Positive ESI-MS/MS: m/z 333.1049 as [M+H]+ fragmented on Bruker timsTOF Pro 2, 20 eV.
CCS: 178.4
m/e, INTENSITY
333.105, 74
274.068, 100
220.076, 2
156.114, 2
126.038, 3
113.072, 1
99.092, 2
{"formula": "C12H20N4O3S2", "smiles": "c1(C)nc(C)sc1S(=O)(=O)N1CCN(CC(=O)NC)CC1"}
